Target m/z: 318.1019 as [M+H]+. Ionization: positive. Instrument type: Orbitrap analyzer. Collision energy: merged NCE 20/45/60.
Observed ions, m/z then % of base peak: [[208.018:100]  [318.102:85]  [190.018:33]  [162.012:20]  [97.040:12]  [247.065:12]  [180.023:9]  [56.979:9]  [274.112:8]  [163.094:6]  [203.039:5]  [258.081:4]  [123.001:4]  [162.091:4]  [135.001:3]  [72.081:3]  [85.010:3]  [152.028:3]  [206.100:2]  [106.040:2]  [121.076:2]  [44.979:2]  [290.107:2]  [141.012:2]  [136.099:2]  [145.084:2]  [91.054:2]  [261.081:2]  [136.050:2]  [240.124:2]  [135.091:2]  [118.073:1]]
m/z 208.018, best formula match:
C8H6N3O2S+
Loss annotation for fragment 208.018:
C6H10N2
What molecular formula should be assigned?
C14H15N5O2S
RDBE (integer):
10
Give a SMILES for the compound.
CC1CN(C(=O)c2csc(-c3ncccn3)n2)CC(=O)N1C
